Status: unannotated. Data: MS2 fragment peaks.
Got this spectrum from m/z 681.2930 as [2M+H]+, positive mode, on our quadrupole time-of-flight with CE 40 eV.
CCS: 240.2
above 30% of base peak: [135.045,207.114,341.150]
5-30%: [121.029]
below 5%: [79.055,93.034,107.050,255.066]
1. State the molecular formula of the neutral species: C19H20N2O4
2. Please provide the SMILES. C1CN(C(=O)c2cccc(O)c2)CCN1C(=O)C1CC1c1ccco1
